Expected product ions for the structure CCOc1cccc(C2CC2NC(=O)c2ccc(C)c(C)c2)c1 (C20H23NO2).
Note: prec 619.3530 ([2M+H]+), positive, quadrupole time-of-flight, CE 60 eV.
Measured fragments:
105.071 (62) (C8H9+); 133.065 (1000) (C9H9O+); 150.091 (20) (C9H12NO+)
161.097 (215) (C11H13O+)
Collision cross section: 257.7
